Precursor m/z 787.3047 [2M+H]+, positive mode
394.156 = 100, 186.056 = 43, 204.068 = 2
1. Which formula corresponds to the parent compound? C22H20FN3O3
2. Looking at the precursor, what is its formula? C44H41F2N6O6+
3. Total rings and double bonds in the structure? 14
4. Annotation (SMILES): Cc1c(C(=O)N2CCN(C(=O)c3ccc(F)cc3)CC2)c(O)nc2ccccc12
5. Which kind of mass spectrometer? Bruker timsTOF Pro 2
6. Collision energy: 40 eV
7. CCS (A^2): 262.1
